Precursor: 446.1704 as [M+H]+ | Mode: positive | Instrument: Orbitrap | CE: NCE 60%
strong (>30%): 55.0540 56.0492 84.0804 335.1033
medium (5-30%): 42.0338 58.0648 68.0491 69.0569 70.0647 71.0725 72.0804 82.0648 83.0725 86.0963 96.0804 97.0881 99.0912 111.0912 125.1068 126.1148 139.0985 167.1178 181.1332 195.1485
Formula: C20H26F3N3O3S
Smiles: FC(F)(F)c1ccccc1S(=O)(=O)N1CCCN(C2CCN(CC3CC3)C2=O)CC1
